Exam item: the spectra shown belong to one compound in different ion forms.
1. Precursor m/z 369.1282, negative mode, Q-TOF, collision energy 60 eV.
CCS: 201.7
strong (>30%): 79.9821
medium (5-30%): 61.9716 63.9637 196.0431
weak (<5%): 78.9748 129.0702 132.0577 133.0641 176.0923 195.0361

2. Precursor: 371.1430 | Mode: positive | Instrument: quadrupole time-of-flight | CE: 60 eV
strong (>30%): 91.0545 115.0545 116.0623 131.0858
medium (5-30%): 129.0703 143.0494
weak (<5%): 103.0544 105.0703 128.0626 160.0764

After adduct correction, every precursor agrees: 370.1355 from 369.1282 as [M-H]-, 370.1357 from 371.1430 as [M+H]+.
Formula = C20H22N2O3S
Fragments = from the [M-H]- precursor, 196.0431 C9H10NO2S-; 79.9821 H2NO2S-; 78.9748 HNO2S-; 63.9637 O2S-; 61.9716 NOS-
Smiles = Cc1cccc2c1CCC2NC(=O)c1cc2c(c(S(N)(=O)=O)c1)CCC2
